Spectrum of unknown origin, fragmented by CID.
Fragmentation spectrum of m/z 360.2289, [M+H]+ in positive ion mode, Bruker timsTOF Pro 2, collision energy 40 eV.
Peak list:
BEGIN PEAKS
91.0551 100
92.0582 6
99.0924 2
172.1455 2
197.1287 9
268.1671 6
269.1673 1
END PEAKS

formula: C20H29N3O3
smiles: CN(C)CC(=O)N1CCN(C(=O)C2CC(OCc3ccccc3)C2)CC1
